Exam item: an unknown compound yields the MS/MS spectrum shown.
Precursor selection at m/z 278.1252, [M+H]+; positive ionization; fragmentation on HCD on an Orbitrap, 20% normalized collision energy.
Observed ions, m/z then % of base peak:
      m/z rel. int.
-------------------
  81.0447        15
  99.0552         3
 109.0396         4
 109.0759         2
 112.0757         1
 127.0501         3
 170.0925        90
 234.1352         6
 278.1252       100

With [M+H]+ as the ion type, we get M = 278.1252 - 1.0073 = 277.1179.
The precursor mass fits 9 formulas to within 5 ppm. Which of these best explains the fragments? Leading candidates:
C12H15N5O3 +1.6 ppm, 100%
C9H16FN5O4 -2.6 ppm, 100%
C10H20N3O4P -4.4 ppm, 95%
Rather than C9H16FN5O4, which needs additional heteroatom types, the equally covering C12H15N5O3 is selected (+1.6 ppm, RDBE 8).
Diagnostic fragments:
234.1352 C11H16N5O+, loss of CO2
170.0925 C7H12N3O2+, loss of C5H4N2O
109.0396 C5H5N2O+, loss of C7H11N3O2
99.0552 C4H7N2O+, loss of C8H9N3O2
81.0447 C4H5N2+, loss of C8H11N3O3
Rough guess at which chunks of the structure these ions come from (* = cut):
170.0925 *N1CCC(c2n[nH]c(=O)o2)CC1
109.0396 *C(=O)Cc1ccn[nH]1
81.0447 *Cc1ccn[nH]1
Everything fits O=C(Cc1ccn[nH]1)N1CCC(c2n[nH]c(=O)o2)CC1, a C12H15N5O3 molecule.
